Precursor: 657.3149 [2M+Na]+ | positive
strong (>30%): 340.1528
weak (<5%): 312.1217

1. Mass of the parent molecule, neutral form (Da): 317.1627
2. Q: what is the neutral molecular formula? C18H23NO4
3. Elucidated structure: CCOC(=O)C1CCCN1C(=O)c1ccc(OC)c(C2CC2)c1
4. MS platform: Bruker timsTOF Pro 2
5. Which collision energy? 60 eV
6. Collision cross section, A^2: 260.9
